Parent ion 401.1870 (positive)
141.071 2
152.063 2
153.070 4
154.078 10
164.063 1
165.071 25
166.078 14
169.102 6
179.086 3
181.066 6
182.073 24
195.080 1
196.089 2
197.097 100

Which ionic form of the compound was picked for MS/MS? [M+H]+
Candidate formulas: C19H30Cl2N4O (+0.1 ppm), C12H23F3N8O4 (+0.7 ppm), C15H25FN8O2S (-2.0 ppm), C25H24N2O3 (+2.6 ppm), C15H22F6N6 (-3.2 ppm); 107 CHNOPSFCl formulas within 10 ppm
What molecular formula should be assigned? C25H24N2O3
Best-matching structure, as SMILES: COc1cccc(C(NC(=O)c2ccc3c(c2)CCC(=O)N3C)c2ccccc2)c1
State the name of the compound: N-[(3-methoxyphenyl)(phenyl)methyl]-1-methyl-2-oxo-1,2,3,4-tetrahydroquinoline-6-carboxamide
MS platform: Bruker timsTOF Pro 2
Collision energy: stepped 20/40/60 eV
CCS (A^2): 207.6
